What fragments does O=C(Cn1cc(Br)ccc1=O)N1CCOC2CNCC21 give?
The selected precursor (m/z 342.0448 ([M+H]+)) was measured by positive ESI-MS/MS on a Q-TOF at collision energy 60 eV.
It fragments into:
**TALL (above 30% of base peak)** 157.961 [C5H5BrN+],185.956 [C6H5BrNO+],155.945 [C5H3BrN+]
**MEDIUM (5-30%)** 79.043 [C5H5N+],78.035 [C5H4N+],129.103 [C6H13N2O+]
Ion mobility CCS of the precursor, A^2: 166.1
